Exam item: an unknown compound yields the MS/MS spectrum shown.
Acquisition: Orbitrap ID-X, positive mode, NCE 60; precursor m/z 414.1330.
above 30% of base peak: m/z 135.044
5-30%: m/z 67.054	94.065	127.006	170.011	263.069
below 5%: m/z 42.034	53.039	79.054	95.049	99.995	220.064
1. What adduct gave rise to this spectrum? [M+H]+
2. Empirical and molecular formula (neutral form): C20H20ClN5O3
3. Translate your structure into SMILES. O=C(NCc1ccc2c(c1)OCO2)C1CCCN(c2nnc3c(Cl)cccn23)C1
4. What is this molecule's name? N-[(2H-1,3-BENZODIOXOL-5-YL)METHYL]-1-{8-CHLORO-[1,2,4]TRIAZOLO[4,3-A]PYRIDIN-3-YL}PIPERIDINE-3-CARBOXAMIDE
